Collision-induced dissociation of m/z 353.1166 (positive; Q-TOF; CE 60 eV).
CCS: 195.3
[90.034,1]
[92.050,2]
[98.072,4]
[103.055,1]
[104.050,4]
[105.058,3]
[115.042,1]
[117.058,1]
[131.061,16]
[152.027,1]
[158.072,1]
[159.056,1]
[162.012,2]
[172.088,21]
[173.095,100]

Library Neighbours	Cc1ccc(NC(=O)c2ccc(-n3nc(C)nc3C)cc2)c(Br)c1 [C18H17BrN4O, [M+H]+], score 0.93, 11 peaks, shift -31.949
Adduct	[M+H]+
Candidate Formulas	C19H17ClN4O (+0.7 ppm), C10H18F5N4O2P (+1.6 ppm), C14H25O6PS (-4.6 ppm), C12H21F5N2S2 (+7.6 ppm), C15H12F4N6 (+9.6 ppm); 104 CHNOPSFCl formulas within 10 ppm
Formula	C19H17ClN4O
Fragments	105.058 C7H7N+; 104.050 C7H6N+; 98.072 C4H8N3+
Smiles	Cc1nc(C)nn1-c1ccc(C(=O)N2CCc3c(Cl)cccc32)cc1
